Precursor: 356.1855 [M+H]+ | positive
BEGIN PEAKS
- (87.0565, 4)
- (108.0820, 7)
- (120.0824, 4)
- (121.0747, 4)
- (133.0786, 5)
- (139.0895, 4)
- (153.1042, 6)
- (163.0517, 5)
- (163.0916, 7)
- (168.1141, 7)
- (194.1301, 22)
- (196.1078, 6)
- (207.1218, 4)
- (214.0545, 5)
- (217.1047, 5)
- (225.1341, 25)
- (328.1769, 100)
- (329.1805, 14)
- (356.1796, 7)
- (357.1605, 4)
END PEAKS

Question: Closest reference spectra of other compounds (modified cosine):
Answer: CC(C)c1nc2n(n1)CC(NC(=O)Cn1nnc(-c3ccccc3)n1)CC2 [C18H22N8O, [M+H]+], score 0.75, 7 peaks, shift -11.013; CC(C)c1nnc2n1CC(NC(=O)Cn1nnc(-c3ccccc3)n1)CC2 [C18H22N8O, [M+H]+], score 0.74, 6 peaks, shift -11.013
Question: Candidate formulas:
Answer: C15H31Cl2N3O2 (-3.1 ppm), C15H30ClNO6 (+5.8 ppm), C17H21N7O2 (+7.2 ppm), C16H31F2NOS2 (-9.3 ppm); 45 CHNOPSFCl formulas within 10 ppm
Question: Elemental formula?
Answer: C17H21N7O2
Question: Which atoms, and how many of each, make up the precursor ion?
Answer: C17H22N7O2+
Question: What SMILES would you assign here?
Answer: O=C(Cn1nnc(-c2ccccc2)n1)N1CCC(N2CCNC2=O)CC1
Question: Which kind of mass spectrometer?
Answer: Bruker timsTOF Pro 2
Question: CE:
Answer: 20 eV
Question: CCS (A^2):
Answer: 186.9
